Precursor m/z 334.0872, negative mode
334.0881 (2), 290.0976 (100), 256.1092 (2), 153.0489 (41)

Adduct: [M-H]-
Neutral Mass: 335.0940
Formula: C15H17N3O4S
Groups: carboxylic acid, amide, pyrrolidine, thiazole
Smiles: Cc1noc(C)c1CC(=O)N1CCCC1c1nc(C(=O)O)cs1
Instrument: Bruker timsTOF Pro 2
Collision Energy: 20 eV
Ccs: 180.0
